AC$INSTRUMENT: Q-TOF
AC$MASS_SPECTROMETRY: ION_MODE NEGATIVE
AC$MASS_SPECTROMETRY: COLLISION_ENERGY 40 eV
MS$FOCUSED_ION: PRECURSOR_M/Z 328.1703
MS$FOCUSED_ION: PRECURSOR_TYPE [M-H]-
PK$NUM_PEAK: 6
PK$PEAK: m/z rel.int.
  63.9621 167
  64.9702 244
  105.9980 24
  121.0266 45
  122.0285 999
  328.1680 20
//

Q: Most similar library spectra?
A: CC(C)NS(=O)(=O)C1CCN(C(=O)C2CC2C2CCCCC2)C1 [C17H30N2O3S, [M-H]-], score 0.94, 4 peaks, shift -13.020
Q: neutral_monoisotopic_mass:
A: 329.1773
Q: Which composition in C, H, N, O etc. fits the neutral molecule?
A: C15H27N3O3S
Q: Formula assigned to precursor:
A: C15H26N3O3S-
Q: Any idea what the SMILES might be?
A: CC(C)NS(=O)(=O)C1CCN(C(=O)C2CCC(C3CC3)N2)C1
Q: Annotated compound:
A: 1-(5-cyclopropylpyrrolidine-2-carbonyl)-N-(propan-2-yl)pyrrolidine-3-sulfonamide
